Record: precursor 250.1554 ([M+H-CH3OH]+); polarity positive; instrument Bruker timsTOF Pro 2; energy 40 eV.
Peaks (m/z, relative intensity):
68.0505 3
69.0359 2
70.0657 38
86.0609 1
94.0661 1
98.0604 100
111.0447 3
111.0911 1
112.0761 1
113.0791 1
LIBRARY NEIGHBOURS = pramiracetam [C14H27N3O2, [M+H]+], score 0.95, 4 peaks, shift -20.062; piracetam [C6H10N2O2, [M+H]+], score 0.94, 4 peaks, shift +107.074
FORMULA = C14H23N3O3
SMILES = CCC(CC)(OC)c1noc(C2CCN(C(C)=O)C2)n1
